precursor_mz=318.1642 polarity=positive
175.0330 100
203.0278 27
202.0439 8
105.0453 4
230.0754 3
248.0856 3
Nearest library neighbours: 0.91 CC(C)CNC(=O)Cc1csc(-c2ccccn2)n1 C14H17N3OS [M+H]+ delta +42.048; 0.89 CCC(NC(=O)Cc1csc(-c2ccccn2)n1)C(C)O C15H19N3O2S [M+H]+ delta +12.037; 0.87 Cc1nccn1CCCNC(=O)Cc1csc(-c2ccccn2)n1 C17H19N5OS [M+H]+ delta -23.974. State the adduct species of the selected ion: [M+H]+. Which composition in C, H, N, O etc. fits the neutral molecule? C17H23N3OS. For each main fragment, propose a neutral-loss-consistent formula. 230.0754 C12H12N3S+, 203.0278 C10H7N2OS+, 202.0439 C10H8N3S+, 175.0330 C9H7N2S+. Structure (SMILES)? CCN(C(=O)Cc1csc(-c2ccccn2)n1)C(C)C(C)C. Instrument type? Bruker timsTOF Pro 2. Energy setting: 40 eV. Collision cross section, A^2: 178.3.
